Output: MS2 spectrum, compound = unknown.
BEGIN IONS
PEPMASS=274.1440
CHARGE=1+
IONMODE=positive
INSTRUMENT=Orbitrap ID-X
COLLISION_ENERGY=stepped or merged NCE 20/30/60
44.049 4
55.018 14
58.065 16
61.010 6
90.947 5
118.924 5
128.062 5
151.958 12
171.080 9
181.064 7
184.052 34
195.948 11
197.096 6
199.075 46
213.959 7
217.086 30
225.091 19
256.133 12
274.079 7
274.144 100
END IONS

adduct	[M+H]+
formula	C16H19NO3
class	Amaryllidaceae alkaloids
np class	Alkaloids > Tyrosine alkaloids
smiles	CN1CCC23C=CC(O)CC2Oc2c(O)ccc(c23)C1
name	Sanguinine
main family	Amaryllidaceae
